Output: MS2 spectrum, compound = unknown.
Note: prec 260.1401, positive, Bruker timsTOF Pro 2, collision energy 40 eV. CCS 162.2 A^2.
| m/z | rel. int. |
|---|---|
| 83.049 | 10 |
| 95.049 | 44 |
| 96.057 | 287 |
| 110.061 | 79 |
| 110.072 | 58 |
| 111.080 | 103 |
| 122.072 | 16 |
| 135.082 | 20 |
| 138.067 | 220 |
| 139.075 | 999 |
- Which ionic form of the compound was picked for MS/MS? [M+H]+
- Mass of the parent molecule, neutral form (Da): 259.1321
- State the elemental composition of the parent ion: C14H18N3O2+
- Which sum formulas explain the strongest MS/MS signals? 138.067 C6H8N3O+; 110.072 C5H8N3+; 96.057 C4H6N3+; 95.049 C6H7O+
- Which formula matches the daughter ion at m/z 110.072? C5H8N3+
- What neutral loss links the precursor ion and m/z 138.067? C8H10O
- From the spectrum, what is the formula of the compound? C14H17N3O2
- Calculate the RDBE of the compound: 8
- Which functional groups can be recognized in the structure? benzene ring
- Canonical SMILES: CCc1ccccc1OCc1nnc2n1CCOC2
- Identity: 3-[(2-ethylphenoxy)methyl]-5H,6H,8H-[1,2,4]triazolo[3,4-c][1,4]oxazine
